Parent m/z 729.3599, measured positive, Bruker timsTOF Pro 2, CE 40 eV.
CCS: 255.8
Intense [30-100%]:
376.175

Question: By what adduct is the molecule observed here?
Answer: [2M+Na]+
Question: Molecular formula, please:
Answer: C19H23N5O2
Question: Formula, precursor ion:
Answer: C38H46N10NaO4+
